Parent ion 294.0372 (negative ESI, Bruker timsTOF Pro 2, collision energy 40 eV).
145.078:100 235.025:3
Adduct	[M-H]-
Candidate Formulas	C12H13N3O2S2 (-1.5 ppm), C9H14NO8P (-4.2 ppm), C9H14FN3O3S2 (-5.4 ppm); 64 CHNOPSFCl formulas within 10 ppm
Formula	C12H13N3O2S2
Rdbe	8
Smiles	Cc1cccc(C)c1Nc1nnc(SCC(=O)O)s1
Name	2-({5-[(2,6-dimethylphenyl)amino]-1,3,4-thiadiazol-2-yl}sulfanyl)acetic acid
